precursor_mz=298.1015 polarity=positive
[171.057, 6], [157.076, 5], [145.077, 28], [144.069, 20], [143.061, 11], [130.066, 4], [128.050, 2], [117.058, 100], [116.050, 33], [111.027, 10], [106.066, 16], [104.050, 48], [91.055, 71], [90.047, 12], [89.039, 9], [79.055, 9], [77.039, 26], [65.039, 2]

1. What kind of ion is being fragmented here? [M+H]+
2. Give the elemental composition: C16H15N3OS
3. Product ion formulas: 171.057 C10H7N2O+, 145.077 C9H9N2+, 144.069 C9H8N2+, 143.061 C9H7N2+, 111.027 C6H7S+, 79.055 C6H7+, 77.039 C6H5+
4. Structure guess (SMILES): O=C(NCCc1cccs1)c1cncn1-c1ccccc1
5. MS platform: Bruker timsTOF Pro 2
6. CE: 60 eV
7. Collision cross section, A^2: 169.1
